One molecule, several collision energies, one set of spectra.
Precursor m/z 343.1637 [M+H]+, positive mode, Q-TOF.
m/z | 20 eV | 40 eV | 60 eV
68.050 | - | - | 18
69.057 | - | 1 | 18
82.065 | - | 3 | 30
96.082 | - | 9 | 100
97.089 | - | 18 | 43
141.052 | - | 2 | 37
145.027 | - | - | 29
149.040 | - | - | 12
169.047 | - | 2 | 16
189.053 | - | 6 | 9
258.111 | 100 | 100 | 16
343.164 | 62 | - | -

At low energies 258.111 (C13H15F3NO+) dominates the spectrum; 96.082 (C6H10N+) does so at high energies.
Formula	C17H21F3N2O2
Smiles	O=C(NC1CC1)C1CCCN1CCOc1ccc(C(F)(F)F)cc1
Name	N-cyclopropyl-1-{2-[4-(trifluoromethyl)phenoxy]ethyl}pyrrolidine-2-carboxamide
